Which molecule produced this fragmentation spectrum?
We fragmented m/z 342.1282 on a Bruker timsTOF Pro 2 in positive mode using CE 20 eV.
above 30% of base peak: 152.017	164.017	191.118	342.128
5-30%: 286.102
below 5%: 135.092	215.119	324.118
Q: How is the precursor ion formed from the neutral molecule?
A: [M+H]+
Q: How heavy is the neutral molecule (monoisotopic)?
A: 341.1198
Q: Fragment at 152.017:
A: C7H6NOS+
Q: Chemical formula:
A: C18H19N3O2S
Q: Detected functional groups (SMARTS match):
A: amide; aniline nitrogen; benzene ring; furan; thiazole
Q: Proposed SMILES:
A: CCC(=O)Nc1ccc(C)c(NCc2cnc(-c3ccco3)s2)c1
